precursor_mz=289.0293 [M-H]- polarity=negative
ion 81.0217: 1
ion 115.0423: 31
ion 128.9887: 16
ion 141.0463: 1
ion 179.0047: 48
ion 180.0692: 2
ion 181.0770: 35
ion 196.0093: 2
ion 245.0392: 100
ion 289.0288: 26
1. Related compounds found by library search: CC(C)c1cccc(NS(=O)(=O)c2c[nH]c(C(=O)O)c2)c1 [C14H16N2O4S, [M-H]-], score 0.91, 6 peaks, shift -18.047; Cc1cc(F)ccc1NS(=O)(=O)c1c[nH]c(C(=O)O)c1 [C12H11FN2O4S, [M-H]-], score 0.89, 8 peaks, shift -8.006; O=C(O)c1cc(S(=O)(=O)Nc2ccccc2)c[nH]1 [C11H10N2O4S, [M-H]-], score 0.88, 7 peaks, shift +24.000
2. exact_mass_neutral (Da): 290.0361
3. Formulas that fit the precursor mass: C13H16ClFS2 (-0.1 ppm), C13H10N2O4S (+1.5 ppm), C8H13F3N2O2S2 (-1.6 ppm), C8H5F3N6O3 (-3.3 ppm), C6H10F3N4O4P (-9.0 ppm); 62 CHNOPSFCl formulas within 10 ppm
4. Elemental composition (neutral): C13H10N2O4S
5. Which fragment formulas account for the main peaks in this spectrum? 245.0392 C12H9N2O2S-; 179.0047 C8H5NO2S-; 115.0423 C8H5N-
6. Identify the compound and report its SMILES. C#Cc1cccc(NS(=O)(=O)c2c[nH]c(C(=O)O)c2)c1
7. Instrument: Bruker timsTOF Pro 2
8. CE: 20 eV
9. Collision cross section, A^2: 161.3
